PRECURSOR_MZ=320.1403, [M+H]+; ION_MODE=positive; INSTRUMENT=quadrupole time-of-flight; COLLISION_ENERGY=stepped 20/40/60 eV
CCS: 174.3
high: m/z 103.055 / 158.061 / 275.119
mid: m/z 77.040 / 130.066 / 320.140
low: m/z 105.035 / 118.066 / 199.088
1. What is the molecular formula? C19H17N3O2
2. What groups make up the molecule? amide, aniline nitrogen, benzene ring
3. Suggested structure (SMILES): NC(=O)C1Cc2ccccc2N1Cc1coc(-c2ccccc2)n1
4. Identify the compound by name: (2S)-1-[(2-phenyl-1,3-oxazol-4-yl)methyl]-2,3-dihydro-1H-indole-2-carboxamide
